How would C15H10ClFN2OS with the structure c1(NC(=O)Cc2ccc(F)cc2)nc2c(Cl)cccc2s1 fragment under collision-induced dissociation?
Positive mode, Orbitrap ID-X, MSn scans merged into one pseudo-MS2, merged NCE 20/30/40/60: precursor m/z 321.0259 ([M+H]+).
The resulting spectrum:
- large (30-100%): 184.9934 [C7H6ClN2S+]	122.0058
- medium (5-30%): 150.0245 [C7H6N2S+]	109.0446 [C7H6F+]	96.0027	321.0268 [C15H11ClFN2OS+]	123.0136	94.9949
- small (0-5%): 177.0230	157.9825	105.0446
